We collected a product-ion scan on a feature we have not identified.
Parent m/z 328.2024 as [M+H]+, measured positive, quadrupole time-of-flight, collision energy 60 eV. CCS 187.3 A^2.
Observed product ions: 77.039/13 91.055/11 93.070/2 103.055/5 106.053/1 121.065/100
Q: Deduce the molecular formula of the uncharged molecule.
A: C19H25N3O2
Q: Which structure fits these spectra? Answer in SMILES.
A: CCCOc1ccc(CNC(=O)C2CCn3ccnc3C2)c(C)c1
Q: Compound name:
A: N-[(2-methyl-4-propoxyphenyl)methyl]-5H,6H,7H,8H-imidazo[1,2-a]pyridine-7-carboxamide
